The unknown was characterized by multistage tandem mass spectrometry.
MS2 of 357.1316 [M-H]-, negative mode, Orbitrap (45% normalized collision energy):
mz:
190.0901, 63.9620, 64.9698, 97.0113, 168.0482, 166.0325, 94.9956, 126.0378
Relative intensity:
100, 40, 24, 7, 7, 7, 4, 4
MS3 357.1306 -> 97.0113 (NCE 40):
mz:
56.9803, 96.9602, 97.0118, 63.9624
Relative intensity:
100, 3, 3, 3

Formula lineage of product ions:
C16H25N2O3S2- -(C11H20N2O3S)-> C5H5S-
- What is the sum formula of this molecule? C16H26N2O3S2
- SMILES: c1(S(=O)(=O)NC2CCCCCCC2)ccc(CCNC(C)=O)s1
